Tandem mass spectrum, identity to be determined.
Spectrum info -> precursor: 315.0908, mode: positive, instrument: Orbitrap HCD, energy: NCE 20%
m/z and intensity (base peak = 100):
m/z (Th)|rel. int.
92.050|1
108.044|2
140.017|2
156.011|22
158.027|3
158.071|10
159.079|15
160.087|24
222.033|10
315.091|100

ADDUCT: [M+H]+
NEUTRAL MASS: 314.0837
FORMULA: C15H14N4O2S
SMILES: c1cc(N)ccc1S(=O)(=O)Nc1ccnn1-c1ccccc1
NAME: sulfaphenazole
